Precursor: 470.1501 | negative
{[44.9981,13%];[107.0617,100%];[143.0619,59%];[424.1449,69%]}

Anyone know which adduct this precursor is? [M+HCOO]-. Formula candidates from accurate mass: C21H23N5O3S (-0.6 ppm), C14H29ClN7O2PS (-2.5 ppm), C18H29F2NO4S2 (+3.0 ppm); 82 CHNOPSFCl formulas within 5 ppm. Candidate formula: C21H23N5O3S. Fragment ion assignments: 424.1449 C21H22N5O3S-; 143.0619 C9H7N2-; 107.0617 C6H7N2-. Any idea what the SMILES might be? c1ccc(-n2cc(S(=O)(=O)N3CCCC(C(=O)Nc4ccc(C)cn4)C3)cn2)cc1. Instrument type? Orbitrap ID-X. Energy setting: merged NCE 15/20/60.
